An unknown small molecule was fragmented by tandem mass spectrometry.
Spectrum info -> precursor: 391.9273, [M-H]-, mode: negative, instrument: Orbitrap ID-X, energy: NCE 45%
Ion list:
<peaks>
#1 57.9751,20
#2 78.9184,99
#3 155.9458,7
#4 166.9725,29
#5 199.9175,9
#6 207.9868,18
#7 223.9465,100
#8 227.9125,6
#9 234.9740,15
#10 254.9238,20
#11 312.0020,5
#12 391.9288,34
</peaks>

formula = C15H9BrClN3OS
smiles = O=C(Nc1nc(-c2ccc(Cl)cc2)cs1)c1cncc(Br)c1
